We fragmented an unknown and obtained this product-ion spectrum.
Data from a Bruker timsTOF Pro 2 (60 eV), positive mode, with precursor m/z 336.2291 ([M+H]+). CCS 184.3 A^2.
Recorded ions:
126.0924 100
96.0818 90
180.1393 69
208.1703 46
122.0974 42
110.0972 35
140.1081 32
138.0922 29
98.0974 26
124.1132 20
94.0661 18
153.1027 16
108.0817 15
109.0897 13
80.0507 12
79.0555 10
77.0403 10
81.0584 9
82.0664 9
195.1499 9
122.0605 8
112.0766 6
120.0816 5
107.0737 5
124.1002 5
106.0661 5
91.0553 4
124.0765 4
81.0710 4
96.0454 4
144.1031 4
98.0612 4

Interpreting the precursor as [M+H]+ gives M = 336.2291 - 1.0073, i.e. 335.2218 Da.
Searched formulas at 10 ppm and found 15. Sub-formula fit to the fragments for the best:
C11H29N9OS +0.7 ppm, 95%
C18H29N3O3 +2.8 ppm, 99%
C12H30N7O2P +5.9 ppm, 97%
C11H26FN9O2 +7.4 ppm, 97%
C13H27F2N7O -8.0 ppm, 96%
Assigned: C18H29N3O3; ppm error +2.8; rings + double bonds 6.
Subformula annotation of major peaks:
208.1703 C13H22NO+, loss of C5H8N2O2
180.1393 C11H18NO+, loss of C7H12N2O2
126.0924 C7H12NO+, loss of C11H18N2O2
122.0974 C8H12N+, loss of C10H18N2O3
96.0818 C6H10N+, loss of C12H20N2O3
Annotated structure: 1-[2-(cyclobutylmethoxy)ethyl]-3-[(3-cyclopropyl-1,2,4-oxadiazol-5-yl)methyl]piperidin-3-ol (C18H29N3O3), OC1(Cc2nc(C3CC3)no2)CCCN(CCOCC2CCC2)C1
